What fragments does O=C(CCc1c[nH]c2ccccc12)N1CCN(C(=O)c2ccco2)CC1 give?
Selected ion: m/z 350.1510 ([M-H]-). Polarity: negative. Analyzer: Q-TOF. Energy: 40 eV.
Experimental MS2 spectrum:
- big peaks (> 30 %): 111.057,179.083,221.094
- mid-size peaks (5–30 %): 67.019,84.045,136.040
Collision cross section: 179.2
